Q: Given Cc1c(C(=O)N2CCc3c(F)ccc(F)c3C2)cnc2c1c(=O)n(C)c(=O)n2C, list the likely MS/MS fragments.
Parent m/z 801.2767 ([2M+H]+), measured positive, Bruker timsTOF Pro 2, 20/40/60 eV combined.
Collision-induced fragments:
168.0622:3[C9H8F2N+] 234.0878:3[C11H12N3O3+] 401.1424:100[C20H19F2N4O3+]
CCS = 267.2
